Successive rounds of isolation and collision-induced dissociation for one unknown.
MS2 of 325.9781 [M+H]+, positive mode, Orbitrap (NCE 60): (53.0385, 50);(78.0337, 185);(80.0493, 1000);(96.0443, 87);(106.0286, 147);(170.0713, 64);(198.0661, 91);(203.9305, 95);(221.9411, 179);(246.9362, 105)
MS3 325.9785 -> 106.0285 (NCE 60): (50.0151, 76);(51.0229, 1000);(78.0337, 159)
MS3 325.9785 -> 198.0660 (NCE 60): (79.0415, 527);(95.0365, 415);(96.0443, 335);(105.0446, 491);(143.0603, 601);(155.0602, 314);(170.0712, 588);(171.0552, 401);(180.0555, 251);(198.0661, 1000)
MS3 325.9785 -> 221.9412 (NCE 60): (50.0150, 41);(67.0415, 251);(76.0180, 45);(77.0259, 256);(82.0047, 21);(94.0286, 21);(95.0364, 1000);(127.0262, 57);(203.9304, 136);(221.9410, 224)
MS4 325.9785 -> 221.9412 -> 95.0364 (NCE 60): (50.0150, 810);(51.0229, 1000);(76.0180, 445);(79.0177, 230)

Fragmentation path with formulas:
C11H9IN3O+ -(C5H5IN2)-> C6H4NO+
C11H9IN3O+ -(HI)-> C11H8N3O+
Formula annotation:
C11H8IN3O
Structure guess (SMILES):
O=C(Nc1ccc(I)cn1)c1cccnc1
